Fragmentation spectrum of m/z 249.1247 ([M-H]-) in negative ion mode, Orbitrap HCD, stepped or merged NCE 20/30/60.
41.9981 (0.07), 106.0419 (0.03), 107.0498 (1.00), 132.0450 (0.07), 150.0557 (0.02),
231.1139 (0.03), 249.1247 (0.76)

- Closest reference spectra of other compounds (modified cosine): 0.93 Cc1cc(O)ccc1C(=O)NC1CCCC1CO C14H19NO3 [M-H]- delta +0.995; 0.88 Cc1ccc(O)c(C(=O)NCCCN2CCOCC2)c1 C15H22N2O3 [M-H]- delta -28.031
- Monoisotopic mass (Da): 250.1317
- Best-fit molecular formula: C13H18N2O3
- What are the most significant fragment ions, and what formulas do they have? 132.0450 C8H6NO-; 107.0498 C7H7O-; 41.9981 CNO-
- Propose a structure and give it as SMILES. Cc1cc(C(=O)NCCCCC(N)=O)ccc1O
